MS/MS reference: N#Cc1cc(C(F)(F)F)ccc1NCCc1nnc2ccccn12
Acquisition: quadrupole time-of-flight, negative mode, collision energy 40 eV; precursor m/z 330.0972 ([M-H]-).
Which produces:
91.031(32),92.039(10),103.031(12) = C6H3N2-,118.041(3) = C6H4N3-,132.057(100) = C7H6N3-,165.027(13) = C8H3F2N2-,170.023(3) = C8H3F3N-,185.033(32) = C8H4F3N2-
Collision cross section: 170.0
